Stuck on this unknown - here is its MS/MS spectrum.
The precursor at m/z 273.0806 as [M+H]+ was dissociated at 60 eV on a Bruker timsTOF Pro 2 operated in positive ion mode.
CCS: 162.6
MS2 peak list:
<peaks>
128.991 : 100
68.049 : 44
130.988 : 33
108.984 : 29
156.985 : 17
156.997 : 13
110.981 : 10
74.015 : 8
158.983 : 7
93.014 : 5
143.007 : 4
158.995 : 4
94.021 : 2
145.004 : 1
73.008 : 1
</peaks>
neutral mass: 272.0728
fragments: 128.991 C6H3ClF+; 108.984 C6H2Cl+; 68.049 C4H6N+
formula: C12H14ClFN2O2
smiles: COC1CNCC1NC(=O)c1ccc(Cl)c(F)c1
